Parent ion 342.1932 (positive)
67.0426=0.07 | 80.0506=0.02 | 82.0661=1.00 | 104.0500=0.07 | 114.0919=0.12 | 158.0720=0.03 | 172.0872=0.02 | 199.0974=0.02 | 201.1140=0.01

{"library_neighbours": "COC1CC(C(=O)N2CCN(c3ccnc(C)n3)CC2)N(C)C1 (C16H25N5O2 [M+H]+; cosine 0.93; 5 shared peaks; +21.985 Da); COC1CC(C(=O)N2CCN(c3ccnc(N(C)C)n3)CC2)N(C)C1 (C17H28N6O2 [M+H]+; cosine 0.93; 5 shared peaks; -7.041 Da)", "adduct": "[M+H]+", "candidate_formulas": "C18H23N5O2 (+2.2 ppm), C16H28N3O3P (-2.7 ppm), C12H28ClN5O4 (+8.6 ppm), C15H24F5N3 (-9.1 ppm); 32 CHNOPSFCl formulas within 10 ppm", "formula": "C18H23N5O2", "smiles": "COC1CC(C(=O)N2CCn3c(nnc3-c3ccccc3)C2)N(C)C1", "name": "(2S,4S)-4-methoxy-1-methyl-2-{3-phenyl-5H,6H,7H,8H-[1,2,4]triazolo[4,3-a]pyrazine-7-carbonyl}pyrrolidine", "instrument": "Bruker timsTOF Pro 2", "collision_energy": "60 eV", "ccs": "181.5"}
